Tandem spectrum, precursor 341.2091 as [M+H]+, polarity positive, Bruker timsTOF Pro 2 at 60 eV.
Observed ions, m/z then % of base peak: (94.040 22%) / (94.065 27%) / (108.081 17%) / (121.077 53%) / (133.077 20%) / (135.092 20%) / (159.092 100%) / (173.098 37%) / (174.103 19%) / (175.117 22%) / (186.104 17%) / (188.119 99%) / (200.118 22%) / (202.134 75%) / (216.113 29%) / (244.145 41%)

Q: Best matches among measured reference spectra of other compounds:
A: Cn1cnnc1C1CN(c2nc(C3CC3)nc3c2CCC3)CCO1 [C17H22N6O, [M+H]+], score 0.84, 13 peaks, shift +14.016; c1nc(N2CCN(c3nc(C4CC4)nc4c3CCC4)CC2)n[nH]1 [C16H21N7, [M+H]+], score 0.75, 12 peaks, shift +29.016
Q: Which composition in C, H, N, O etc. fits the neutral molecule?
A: C18H24N6O
Q: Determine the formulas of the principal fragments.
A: 244.145 C14H18N3O+, 216.113 C12H14N3O+, 202.134 C12H16N3+, 200.118 C12H14N3+, 188.119 C11H14N3+, 159.092 C10H11N2+, 121.077 C7H9N2+, 94.040 C4H4N3+
Q: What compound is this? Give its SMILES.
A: CCn1cnnc1C1CN(c2nc(C3CC3)nc3c2CCC3)CCO1
